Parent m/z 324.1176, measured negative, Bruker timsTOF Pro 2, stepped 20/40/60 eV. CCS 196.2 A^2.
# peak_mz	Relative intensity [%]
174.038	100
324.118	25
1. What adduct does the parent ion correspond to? [M-H]-
2. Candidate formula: C18H19N3OS
3. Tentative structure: Cc1cnccc1-c1ccc(C(=O)NCC2(C#N)CCCC2)s1
